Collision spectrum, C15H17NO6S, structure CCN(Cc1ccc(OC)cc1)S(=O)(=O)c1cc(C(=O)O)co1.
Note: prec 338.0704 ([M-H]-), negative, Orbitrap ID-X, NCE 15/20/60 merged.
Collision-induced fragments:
dominant (30-100%) at m/z 63.9618 [O2S-], 64.9696, 228.0689 [C10H14NO3S-].
intermediate (5-30%) at m/z 338.0690 [C15H16NO6S-].
